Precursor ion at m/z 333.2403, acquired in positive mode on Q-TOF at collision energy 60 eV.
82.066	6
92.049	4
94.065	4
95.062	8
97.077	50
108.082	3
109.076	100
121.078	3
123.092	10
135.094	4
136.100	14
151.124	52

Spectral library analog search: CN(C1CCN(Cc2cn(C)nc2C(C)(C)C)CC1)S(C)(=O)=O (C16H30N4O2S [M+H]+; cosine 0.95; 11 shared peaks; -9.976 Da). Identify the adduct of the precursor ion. [M+H]+. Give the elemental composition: C17H28N6O. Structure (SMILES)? COC1CC(c2nncn2C)N(Cc2cn(C)nc2C(C)(C)C)C1.
